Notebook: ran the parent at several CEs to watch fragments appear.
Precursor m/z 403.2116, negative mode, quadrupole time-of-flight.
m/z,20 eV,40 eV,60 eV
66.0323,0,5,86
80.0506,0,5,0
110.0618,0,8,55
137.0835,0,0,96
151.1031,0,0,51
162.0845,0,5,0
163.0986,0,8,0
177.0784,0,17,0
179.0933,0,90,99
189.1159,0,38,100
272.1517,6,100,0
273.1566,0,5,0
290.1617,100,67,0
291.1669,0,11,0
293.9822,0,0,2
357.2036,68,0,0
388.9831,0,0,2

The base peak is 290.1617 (C14H20N5O2-) when the collision energy is low and 189.1159 (C10H13N4-) when it is high.
adduct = [M+HCOO]-
fragments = 357.2036 C18H25N6O2-, 290.1617 C14H20N5O2-, 272.1517 C14H18N5O-, 189.1159 C10H13N4-, 179.0933 C8H11N4O-, 177.0784 C8H9N4O-, 137.0835 C6H9N4-, 110.0618 C6H8NO-
formula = C18H26N6O2
smiles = CN(C)c1cc(N2CC(O)CC2CNC(=O)CCn2cccc2)ncn1
name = N-{[(2R,4R)-1-[6-(dimethylamino)pyrimidin-4-yl]-4-hydroxypyrrolidin-2-yl]methyl}-3-(1H-pyrrol-1-yl)propanamide
